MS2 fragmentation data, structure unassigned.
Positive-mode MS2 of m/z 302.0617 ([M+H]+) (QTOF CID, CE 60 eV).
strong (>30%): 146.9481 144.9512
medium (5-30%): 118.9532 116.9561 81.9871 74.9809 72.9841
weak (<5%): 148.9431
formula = C13H16ClNO3S
smiles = O=C(O)CCC1CCCN(C(=O)c2sccc2Cl)C1
name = 3-[1-(3-chlorothiophene-2-carbonyl)piperidin-3-yl]propanoic acid
